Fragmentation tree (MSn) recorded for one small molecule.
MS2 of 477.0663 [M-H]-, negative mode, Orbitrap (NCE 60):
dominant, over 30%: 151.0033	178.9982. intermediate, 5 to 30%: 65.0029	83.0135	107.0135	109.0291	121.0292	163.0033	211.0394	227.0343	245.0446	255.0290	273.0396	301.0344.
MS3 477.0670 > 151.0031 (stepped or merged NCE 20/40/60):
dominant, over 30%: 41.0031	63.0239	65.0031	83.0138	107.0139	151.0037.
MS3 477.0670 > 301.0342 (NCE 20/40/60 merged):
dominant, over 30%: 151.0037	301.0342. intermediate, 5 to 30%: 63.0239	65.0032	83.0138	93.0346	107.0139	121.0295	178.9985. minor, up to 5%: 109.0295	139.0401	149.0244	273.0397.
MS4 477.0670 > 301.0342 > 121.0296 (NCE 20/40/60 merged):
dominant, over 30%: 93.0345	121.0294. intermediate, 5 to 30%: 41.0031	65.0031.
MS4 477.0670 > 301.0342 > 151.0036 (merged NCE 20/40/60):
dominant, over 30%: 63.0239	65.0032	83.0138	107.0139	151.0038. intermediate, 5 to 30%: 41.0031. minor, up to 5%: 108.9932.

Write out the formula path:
C21H17O13- -(C6H8O6)-> C15H9O7-
formula: C21H18O13
np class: Shikimates and Phenylpropanoids > Flavonoids
smiles: O=C(O)C1OC(Oc2c(-c3ccc(O)c(O)c3)oc3cc(O)cc(O)c3c2=O)C(O)C(O)C1O
name: quercetin 3-O-glucuronide
